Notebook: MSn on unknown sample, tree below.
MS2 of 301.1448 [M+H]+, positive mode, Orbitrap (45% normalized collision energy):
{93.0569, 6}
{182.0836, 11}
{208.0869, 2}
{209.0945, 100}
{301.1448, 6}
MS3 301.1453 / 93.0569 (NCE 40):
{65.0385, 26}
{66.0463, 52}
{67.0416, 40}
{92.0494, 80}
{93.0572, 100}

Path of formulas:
C19H17N4+, minus C13H10N3 gives C6H7N+
Question: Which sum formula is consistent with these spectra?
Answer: C19H16N4
Question: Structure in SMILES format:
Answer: c1cncc(CNc2ccc(-c3cn4ccccc4n3)cc2)c1
